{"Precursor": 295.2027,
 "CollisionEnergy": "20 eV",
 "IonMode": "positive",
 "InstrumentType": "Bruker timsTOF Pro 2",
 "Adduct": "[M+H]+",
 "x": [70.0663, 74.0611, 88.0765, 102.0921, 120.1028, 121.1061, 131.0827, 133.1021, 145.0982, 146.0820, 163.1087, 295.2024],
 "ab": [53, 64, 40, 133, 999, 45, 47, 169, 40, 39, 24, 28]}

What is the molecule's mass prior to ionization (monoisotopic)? 294.1943
Propose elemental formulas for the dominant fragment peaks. 145.0982 C6H13N2O2+; 133.1021 C10H13+; 131.0827 C5H11N2O2+; 120.1028 C5H14NO2+; 102.0921 C5H12NO+; 88.0765 C4H10NO+; 74.0611 C3H8NO+; 70.0663 C4H8N+
Suggest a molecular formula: C16H26N2O3
Unsaturation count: 5
Functional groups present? alcohol; methoxy; urea; benzene ring
Translate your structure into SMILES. N(C(=O)NC(C)c1c(C)cccc1C)C(CO)CCOC
